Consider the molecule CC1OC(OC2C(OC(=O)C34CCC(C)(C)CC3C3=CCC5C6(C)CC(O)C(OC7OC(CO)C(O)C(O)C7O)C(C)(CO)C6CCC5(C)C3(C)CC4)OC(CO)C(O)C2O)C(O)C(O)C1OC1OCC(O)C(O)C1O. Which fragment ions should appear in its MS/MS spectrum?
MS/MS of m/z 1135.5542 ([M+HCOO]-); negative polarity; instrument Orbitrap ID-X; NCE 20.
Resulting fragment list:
s, >30% | 101.024 149.045 233.066 337.113 649.391 691.398
